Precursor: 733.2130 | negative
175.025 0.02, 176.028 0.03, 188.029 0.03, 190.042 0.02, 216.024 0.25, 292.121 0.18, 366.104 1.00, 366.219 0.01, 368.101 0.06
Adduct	[2M-H]-
Formula	C18H17N5O2S
Fragments	216.024 C10H6N3OS-
Groups	amide; thioether; benzene ring
Smiles	CC(=O)Nc1ccc(NC(=O)CSc2nnc(-c3ccccc3)[nH]2)cc1
Name	N-(4-acetamidophenyl)-2-[(5-phenyl-4H-1,2,4-triazol-3-yl)sulfanyl]acetamide
Instrument	Bruker timsTOF Pro 2
Collision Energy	stepped 20/40/60 eV
Ccs	258.4
